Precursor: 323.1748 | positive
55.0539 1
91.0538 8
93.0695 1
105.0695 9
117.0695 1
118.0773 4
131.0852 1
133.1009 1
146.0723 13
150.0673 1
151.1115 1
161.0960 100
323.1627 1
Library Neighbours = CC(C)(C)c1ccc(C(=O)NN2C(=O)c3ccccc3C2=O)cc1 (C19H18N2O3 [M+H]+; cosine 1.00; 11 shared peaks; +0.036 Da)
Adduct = [M+H]+
Neutral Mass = 322.1681
Formula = C20H22N2O2
Precursor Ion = C20H23N2O2+
Smiles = Cc1c(C)c(C)n(C(=O)c2ccc(C(C)(C)C)cc2)c(=O)c1C#N
Instrument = Orbitrap ID-X
Collision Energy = merged NCE 15/20/60
